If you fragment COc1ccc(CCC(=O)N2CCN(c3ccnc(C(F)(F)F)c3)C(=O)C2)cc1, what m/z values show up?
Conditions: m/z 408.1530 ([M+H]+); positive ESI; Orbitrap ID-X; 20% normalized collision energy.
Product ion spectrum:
{"peak_list": [[121.0644, 15, "C8H9O+"], [217.1336, 8, "C13H17N2O+"], [218.0898, 9, "C9H11F3N3+"], [246.0847, 10, "C10H11F3N3O+"], [364.1630, 49, "C19H21F3N3O+"], [380.1580, 17, "C19H21F3N3O2+"], [408.1529, 100, "C20H21F3N3O3+"]]}
